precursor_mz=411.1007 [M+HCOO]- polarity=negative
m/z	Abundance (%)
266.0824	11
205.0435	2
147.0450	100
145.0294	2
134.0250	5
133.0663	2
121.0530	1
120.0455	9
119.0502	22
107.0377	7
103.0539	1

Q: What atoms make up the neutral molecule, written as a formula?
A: C20H18N2O3S
Q: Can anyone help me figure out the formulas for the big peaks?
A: 266.0824 C16H12NO3-, 147.0450 C9H7O2-, 119.0502 C8H7O-
Q: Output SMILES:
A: O=C(Nc1cccc(OCc2cscn2)c1)C1COc2ccccc2C1
Q: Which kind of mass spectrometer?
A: Bruker timsTOF Pro 2
Q: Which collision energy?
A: 40 eV
Q: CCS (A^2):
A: 199.6
